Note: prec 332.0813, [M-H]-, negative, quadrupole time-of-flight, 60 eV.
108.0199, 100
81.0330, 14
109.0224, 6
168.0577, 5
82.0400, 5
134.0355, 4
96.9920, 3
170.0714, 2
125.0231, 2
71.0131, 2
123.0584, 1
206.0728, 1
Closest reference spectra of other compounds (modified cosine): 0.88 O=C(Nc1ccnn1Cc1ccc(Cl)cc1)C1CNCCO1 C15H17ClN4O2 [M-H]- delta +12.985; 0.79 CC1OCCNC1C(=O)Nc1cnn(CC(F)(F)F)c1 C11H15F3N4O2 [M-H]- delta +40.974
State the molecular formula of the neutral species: C16H16ClN3O3
Label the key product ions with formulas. 134.0355 C6H4N3O-; 108.0199 C4H2N3O-; 96.9920 C4HO3-; 81.0330 C5H5O-
What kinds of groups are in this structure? carboxylic acid, amide, benzene ring, imidazole, aryl chloride
Give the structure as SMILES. O=C(O)C1CCC1C(=O)Nc1nccn1Cc1ccccc1Cl
